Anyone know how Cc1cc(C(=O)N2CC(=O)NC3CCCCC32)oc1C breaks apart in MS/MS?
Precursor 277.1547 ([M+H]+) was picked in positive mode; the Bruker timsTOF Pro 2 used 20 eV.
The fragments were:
98.0968 (5, C6H12N+), 109.0652 (11, C7H9O+), 123.0444 (100, C7H7O2+), 153.1026 (8, C8H13N2O+), 181.0977 (8, C9H13N2O2+), 220.1344 (5, C13H18NO2+), 249.1601 (26, C14H21N2O2+), 277.1553 (76, C15H21N2O3+)
Ion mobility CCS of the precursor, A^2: 167.6
